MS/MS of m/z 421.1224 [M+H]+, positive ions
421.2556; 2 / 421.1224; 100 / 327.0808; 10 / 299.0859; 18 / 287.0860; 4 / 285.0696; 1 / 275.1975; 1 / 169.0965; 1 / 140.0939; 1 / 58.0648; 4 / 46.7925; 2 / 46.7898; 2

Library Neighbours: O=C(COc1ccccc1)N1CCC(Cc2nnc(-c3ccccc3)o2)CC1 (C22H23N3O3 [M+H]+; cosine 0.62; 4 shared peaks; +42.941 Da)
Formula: C20H21FN2O5S
Smiles: O=C(COc1ccccc1)N1CC2CN(S(=O)(=O)c3ccc(F)cc3)CC(C1)O2
Instrument: Orbitrap ID-X
Collision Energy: 20% (normalized)
